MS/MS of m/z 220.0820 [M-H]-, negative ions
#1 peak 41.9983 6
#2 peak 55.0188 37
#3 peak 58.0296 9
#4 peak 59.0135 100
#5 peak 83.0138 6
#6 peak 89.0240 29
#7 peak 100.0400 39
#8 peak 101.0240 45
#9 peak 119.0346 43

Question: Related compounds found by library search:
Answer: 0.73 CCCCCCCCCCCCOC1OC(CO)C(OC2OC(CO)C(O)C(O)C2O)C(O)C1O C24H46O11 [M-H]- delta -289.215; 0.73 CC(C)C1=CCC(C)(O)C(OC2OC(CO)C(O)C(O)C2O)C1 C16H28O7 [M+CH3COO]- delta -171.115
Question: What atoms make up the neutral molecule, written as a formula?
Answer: C8H15NO6
Question: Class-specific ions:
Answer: 59.0135 = acetate or sugar cross-ring ion, 41.9983 = cyanate
Question: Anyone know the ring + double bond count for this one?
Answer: 2
Question: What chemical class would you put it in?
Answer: Organooxygen compounds / Carbohydrates and carbohydrate conjugates
Question: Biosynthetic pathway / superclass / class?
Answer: Carbohydrates; Aminosugars and aminoglycosides
Question: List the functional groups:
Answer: amide; alcohol
Question: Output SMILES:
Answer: OC1OC(CO)C(O)C(O)C1NC(C)=O
Question: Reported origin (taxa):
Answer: Homo sapiens, Escherichia coli, among others
Question: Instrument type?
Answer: Orbitrap ID-X, MSn scans merged into one pseudo-MS2
Question: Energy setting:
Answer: stepped or merged NCE 15/20/40/60
